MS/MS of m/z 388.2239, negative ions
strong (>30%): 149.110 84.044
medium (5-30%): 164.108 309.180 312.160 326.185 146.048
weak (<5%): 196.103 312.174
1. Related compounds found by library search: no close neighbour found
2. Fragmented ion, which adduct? [M+HCOO]-
3. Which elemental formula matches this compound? C20H29N3O2
4. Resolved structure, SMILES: Cc1c(NC(=O)C2CCC(NC(=O)C3CC3)CC2)cccc1N(C)C
5. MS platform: Bruker timsTOF Pro 2
6. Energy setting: 60 eV
7. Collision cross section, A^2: 219.0
